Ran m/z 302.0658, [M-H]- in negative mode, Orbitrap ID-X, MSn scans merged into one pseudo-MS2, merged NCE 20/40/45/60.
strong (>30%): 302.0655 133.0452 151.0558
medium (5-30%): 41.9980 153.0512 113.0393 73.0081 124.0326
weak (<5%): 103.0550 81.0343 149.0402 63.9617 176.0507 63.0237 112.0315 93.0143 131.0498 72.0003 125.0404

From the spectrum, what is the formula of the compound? C13H15F2NO3S
Top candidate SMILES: CCCS(=O)(=O)NC(=O)c1cc(C2CC2)c(F)cc1F
What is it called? 5-Cyclopropyl-2,4-difluoro-N-(propylsulfonyl)benzamide
